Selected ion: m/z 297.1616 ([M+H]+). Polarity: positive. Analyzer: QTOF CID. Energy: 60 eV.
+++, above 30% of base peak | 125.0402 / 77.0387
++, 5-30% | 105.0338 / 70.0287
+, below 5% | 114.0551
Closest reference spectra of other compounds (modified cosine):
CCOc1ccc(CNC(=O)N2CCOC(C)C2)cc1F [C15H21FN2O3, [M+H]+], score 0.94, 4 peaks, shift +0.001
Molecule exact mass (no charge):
296.1536
From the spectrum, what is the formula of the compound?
C15H21FN2O3
Note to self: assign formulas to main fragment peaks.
125.0402 C7H6FO+, 105.0338 C7H5O+, 77.0387 C6H5+
Moieties:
urea, benzene ring, morpholine, aryl fluoride
Assigned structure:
C(=O)(NCc1ccc(OC(C)C)c(F)c1)N1CCOCC1
State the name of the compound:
N-{[3-fluoro-4-(propan-2-yloxy)phenyl]methyl}morpholine-4-carboxamide
